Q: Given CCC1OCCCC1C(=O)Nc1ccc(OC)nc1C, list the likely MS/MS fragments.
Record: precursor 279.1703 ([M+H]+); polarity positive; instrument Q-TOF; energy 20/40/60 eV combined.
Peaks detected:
**strong** 165.0665 [C8H9N2O2+] 279.1710 [C15H23N2O3+]
**medium** 124.0635 [C6H8N2O+] 139.0866 [C7H11N2O+] 150.0429 [C7H6N2O2+]
**weak** 96.0683 [C5H8N2+] 133.0400 [C7H5N2O+]
